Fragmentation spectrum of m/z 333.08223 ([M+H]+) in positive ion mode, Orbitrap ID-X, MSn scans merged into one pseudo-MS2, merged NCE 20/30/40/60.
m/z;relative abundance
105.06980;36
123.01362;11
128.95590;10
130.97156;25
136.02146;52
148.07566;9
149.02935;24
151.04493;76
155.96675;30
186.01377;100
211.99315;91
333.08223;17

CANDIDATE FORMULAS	C17H17ClN2OS (-0.2 ppm), C11H16ClF3N2O4 (-0.3 ppm), C14H18ClFN2O2S (-3.6 ppm); 39 CHNOPSFCl formulas within 5 ppm
FORMULA	C17H17ClN2OS
SMILES	CCn1c(C(=O)NCCc2ccccc2)cc2sc(Cl)cc21
NAME	2-chloro-4-ethyl-N-(2-phenylethyl)-4H-thieno[3,2-b]pyrrole-5-carboxamide
